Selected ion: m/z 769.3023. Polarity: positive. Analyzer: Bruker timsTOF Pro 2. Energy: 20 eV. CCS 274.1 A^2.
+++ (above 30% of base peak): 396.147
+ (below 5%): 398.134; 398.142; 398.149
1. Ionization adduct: [2M+Na]+
2. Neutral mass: 373.1572
3. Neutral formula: C18H23N5O2S
4. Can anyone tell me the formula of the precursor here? C36H46N10NaO4S2+
